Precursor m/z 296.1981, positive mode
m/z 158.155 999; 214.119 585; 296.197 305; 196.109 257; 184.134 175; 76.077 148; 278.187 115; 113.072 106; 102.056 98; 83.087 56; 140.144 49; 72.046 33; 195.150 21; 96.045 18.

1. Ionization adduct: [M+H]+
2. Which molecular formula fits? C15H25N3O3
3. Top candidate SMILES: Cc1noc(C)c1NC(=O)N(CC(C)O)C1CCCCC1
4. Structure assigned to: 1-cyclohexyl-3-(3,5-dimethyl-1,2-oxazol-4-yl)-1-(2-hydroxypropyl)urea
5. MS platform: Bruker timsTOF Pro 2
6. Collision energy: 20 eV
7. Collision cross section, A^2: 173.6
